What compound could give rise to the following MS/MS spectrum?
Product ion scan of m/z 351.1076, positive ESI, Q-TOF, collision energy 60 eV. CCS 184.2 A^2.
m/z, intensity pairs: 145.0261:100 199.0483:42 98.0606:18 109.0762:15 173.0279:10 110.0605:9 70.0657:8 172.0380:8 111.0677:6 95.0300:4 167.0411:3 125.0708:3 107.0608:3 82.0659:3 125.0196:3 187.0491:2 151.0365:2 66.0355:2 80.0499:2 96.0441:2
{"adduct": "[M+H]+", "formula": "C16H13F3N4O2", "groups": "benzene ring; pyrimidine; trifluoromethyl", "name": "5,6-dimethyl-3-({3-[3-(trifluoromethyl)phenyl]-1,2,4-oxadiazol-5-yl}methyl)-3,4-dihydropyrimidin-4-one", "smiles": "Cc1ncn(Cc2nc(-c3cccc(C(F)(F)F)c3)no2)c(=O)c1C"}
